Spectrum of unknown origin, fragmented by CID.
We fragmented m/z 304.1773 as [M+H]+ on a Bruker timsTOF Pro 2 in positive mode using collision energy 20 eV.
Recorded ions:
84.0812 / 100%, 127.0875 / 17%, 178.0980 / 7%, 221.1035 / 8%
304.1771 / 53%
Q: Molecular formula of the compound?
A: C15H21N5O2
Q: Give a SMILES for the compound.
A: Cc1cc(CN(C)C(=O)c2ccn(C3CCCNC3)n2)no1
